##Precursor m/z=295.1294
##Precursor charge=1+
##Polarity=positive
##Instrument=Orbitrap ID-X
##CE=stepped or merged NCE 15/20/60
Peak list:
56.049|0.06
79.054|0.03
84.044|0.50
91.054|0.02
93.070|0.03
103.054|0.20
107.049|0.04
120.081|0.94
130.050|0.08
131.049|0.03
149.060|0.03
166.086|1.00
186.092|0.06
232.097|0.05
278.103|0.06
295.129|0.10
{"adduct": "[M+H]+", "formula": "C14H18N2O5", "smiles": "OC(=O)C(Cc1ccccc1)NC(=O)CCC(N)C(=O)O", "name": "H-gamma-glu-phe-oh", "main_family": "Amaryllidaceae"}
